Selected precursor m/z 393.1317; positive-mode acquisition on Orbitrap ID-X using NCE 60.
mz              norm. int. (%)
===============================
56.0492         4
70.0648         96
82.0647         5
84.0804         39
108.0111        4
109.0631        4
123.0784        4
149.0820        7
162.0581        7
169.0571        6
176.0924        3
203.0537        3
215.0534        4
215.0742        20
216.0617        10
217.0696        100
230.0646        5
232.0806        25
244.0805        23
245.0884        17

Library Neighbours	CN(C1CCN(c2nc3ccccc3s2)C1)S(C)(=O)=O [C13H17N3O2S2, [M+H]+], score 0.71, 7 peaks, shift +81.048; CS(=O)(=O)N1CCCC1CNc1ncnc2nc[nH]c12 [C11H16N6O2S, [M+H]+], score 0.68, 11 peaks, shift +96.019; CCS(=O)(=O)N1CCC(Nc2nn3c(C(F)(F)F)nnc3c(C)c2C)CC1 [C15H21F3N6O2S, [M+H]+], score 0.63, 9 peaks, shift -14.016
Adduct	[M+H]+
Formula	C14H19F3N6O2S
Fragments	244.0805 C9H9F3N5+, 232.0806 C8H9F3N5+, 217.0696 C8H8F3N4+, 84.0804 C5H10N+, 70.0648 C4H8N+
Smiles	Cc1c(NCC2CCCN2S(C)(=O)=O)nn2c(C(F)(F)F)nnc2c1C
